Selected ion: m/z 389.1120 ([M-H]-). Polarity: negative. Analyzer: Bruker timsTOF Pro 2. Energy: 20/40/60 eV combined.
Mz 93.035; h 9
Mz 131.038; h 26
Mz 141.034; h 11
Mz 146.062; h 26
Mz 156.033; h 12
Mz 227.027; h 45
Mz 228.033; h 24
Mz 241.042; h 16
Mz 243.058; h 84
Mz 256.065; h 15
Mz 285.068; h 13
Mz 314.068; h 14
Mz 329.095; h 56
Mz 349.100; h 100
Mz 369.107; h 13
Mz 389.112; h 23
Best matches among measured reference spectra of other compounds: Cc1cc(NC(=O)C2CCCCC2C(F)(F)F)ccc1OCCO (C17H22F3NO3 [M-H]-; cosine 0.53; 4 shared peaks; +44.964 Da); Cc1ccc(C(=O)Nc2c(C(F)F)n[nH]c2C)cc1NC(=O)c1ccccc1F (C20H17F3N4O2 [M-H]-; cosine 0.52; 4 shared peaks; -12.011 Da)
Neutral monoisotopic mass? 390.1191
Formula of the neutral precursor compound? C20H17F3N2O3
Main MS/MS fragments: 349.100 C20H14FN2O3-, 329.095 C20H13N2O3-, 131.038 C8H5NO-
Output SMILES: c1cc(C#N)c(OC)cc1CNC(=O)C1Cc2ccccc2OC1C(F)(F)F
